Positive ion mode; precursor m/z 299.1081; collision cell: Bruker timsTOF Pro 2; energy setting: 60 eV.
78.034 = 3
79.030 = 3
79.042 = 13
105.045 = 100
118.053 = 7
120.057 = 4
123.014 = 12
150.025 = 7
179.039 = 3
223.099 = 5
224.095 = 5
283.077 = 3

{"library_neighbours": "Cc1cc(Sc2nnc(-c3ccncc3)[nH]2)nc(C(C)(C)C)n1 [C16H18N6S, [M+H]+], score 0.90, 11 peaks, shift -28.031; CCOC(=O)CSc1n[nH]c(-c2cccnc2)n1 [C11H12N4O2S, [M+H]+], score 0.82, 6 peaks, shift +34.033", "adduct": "[M+H]+", "neutral_mass": "298.1001", "formula": "C14H14N6S", "fragments": "123.014 C6H5NS+, 105.045 C6H5N2+, 79.042 C5H5N+", "smiles": "CC(C)c1nccc(Sc2nnc(-c3ccncc3)[nH]2)n1", "name": "2-(propan-2-yl)-4-{[5-(pyridin-4-yl)-4H-1,2,4-triazol-3-yl]sulfanyl}pyrimidine"}
